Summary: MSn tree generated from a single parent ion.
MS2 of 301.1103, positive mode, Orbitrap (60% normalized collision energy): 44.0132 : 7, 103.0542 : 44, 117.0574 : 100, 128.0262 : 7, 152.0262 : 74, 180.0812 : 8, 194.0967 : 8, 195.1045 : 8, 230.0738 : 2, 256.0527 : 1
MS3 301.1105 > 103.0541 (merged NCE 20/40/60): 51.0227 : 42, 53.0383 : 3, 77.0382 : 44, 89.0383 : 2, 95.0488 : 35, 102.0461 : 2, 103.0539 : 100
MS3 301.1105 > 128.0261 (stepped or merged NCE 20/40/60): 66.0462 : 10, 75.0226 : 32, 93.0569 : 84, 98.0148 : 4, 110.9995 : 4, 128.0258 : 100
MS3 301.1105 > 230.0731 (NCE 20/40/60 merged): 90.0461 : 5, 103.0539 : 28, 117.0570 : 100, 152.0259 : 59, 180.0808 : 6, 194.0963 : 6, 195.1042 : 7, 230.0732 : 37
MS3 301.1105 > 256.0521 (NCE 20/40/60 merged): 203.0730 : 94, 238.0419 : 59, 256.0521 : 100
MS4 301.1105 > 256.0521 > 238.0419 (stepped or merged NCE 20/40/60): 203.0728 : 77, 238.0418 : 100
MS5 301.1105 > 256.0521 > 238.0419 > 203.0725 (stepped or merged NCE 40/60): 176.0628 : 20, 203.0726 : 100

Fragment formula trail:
C17H18ClN2O+ -(C9H11ClN2O)-> C8H7+
C17H18ClN2O+ -(C11H11NO)-> C6H7ClN+
C17H18ClN2O+ -(C3H5NO)-> C14H13ClN+
C17H18ClN2O+ -(C2H7N)-> C15H11ClNO+ -(H2O)-> C15H9ClN+ -(Cl)-> C15H9N+
Question: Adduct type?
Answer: [M+H]+
Question: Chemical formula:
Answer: C17H17ClN2O
Question: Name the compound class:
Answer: Benzoxazines
Question: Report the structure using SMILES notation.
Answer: CCN=C1Nc2ccc(Cl)cc2C(C)(c2ccccc2)O1
